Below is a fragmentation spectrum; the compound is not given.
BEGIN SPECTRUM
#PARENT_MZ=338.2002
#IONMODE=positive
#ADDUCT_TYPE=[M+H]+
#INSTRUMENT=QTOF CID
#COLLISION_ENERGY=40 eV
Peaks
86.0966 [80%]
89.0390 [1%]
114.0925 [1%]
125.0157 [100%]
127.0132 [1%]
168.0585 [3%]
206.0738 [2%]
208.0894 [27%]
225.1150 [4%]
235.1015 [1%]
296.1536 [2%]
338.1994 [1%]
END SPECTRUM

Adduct [M+H]+ -> M = 338.2002 - 1.0073 = 337.1929 Da
formula_candidates=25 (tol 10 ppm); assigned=C18H28ClN3O; error=+2.5 ppm; rdbe=6
Product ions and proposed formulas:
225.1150 C12H18ClN2+, loss of C6H11NO
208.0894 C12H15ClN+, loss of C6H14N2O
125.0157 C7H6Cl+, loss of C11H23N3O; chlorobenzyl
86.0966 C5H12N+, loss of C13H17ClN2O
Annotation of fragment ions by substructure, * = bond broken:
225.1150 *NC1CCN(Cc2ccc(Cl)cc2)CC1
208.0894 *C1CCN(Cc2ccc(Cl)cc2)CC1
125.0157 *Cc1ccc(Cl)cc1
86.0966 *CN(C)C(C)C
The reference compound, CC(C)N(C)CC(=O)NC1CCN(Cc2ccc(Cl)cc2)CC1, has the formula C18H28ClN3O.
